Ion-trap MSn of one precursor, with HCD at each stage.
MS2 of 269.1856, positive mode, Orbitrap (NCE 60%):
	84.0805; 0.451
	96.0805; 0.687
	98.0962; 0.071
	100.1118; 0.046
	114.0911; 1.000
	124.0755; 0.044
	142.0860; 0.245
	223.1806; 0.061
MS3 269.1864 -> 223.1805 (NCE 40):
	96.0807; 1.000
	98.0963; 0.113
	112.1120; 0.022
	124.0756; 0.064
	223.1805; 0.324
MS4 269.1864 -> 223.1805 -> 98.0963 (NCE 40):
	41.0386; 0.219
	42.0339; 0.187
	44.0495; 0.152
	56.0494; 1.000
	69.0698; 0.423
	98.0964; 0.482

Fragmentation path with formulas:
C14H25N2O3+ -(CH2O2)-> C13H23N2O+ -(C7H11NO)-> C6H12N+
Which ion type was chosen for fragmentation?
[M+H]+
From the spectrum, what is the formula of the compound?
C14H24N2O3
Structural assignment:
CC1CCN(C(=O)CN2CCCC2(C)C(=O)O)CC1
